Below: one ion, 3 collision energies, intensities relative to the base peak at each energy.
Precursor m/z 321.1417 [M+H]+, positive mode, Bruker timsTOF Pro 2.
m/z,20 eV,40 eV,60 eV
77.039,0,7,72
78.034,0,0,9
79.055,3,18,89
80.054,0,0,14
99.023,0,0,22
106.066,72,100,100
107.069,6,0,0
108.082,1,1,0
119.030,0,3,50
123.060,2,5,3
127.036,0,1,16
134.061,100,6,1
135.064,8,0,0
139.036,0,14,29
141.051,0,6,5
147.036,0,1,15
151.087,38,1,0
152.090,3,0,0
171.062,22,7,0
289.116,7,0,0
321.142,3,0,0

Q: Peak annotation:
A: 171.062 C9H9F2O+; 151.087 C8H11N2O+; 139.036 C8H5F2+; 127.036 C7H5F2+; 119.030 C8H4F+
Q: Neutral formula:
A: C17H18F2N2O2
Q: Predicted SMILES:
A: COCC(NC(=O)c1[nH]ccc1C1CC1)c1ccc(F)c(F)c1
